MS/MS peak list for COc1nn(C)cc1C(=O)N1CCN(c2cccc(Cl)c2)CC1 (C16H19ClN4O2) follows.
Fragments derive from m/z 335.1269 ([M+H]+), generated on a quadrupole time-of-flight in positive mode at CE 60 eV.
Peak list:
139.0506 100, 124.0274 34, 82.0295 11, 71.0612 7
